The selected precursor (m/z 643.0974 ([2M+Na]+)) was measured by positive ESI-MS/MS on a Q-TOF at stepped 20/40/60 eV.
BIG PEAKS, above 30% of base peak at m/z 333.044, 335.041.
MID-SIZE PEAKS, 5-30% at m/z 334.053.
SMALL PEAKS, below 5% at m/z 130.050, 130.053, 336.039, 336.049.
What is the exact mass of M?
310.0543
Can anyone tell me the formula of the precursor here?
C28H30Cl2N4NaO4S2+
Suggest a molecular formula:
C14H15ClN2O2S
Index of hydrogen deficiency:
8
Identify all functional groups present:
sulfonamide; benzene ring; pyridine; aryl chloride
Please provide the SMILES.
Cc1cc(S(=O)(=O)Nc2ncccc2C)c(C)cc1Cl
